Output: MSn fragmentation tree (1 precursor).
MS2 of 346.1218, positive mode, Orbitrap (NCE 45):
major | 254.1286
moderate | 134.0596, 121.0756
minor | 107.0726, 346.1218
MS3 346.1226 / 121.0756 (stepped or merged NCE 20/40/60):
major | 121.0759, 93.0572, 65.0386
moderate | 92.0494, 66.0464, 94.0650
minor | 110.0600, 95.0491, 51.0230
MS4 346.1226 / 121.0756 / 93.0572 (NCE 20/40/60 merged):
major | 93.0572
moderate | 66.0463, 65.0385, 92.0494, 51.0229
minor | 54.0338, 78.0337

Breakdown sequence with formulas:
C17H20N3O3S+, minus C10H11NO3S gives C7H9N2+, minus CH2N gives C6H7N+
Adduct	[M+H]+
Formula	C17H19N3O3S
Smiles	Cc1ccc(CC(=O)Nc2cccc(N3CCCS3(=O)=O)c2)cn1
